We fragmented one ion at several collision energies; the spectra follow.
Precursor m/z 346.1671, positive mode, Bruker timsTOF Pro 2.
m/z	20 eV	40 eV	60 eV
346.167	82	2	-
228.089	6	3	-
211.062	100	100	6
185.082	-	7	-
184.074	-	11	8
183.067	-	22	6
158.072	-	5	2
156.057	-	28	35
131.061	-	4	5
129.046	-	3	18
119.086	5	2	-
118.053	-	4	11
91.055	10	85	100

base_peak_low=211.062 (C11H7N4O+); base_peak_high=91.055 (C7H7+)
1. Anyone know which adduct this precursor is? [M+H]+
2. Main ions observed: 211.062 C11H7N4O+, 183.067 C10H7N4+, 156.057 C9H6N3+, 91.055 C7H7+
3. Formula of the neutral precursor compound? C20H19N5O
4. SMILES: c1cc(-n2ncc(C#N)c2N)ccc1C(=O)NCC(C)c1ccccc1
5. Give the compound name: 4-(5-amino-4-cyano-1H-pyrazol-1-yl)-N-(2-phenylpropyl)benzamide
